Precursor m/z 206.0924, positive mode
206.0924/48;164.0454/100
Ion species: [M+H]+. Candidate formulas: C10H11N3O2 (0.0 ppm), C5H12ClN7 (+4.2 ppm). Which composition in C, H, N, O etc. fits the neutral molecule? C10H11N3O2. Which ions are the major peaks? 164.0454 C7H6N3O2+. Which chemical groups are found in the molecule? carboxylic acid; pyridine; pyrazole. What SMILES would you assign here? CC(C)n1ncc2cc(C(=O)O)cnc21. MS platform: Orbitrap ID-X. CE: NCE 20%.
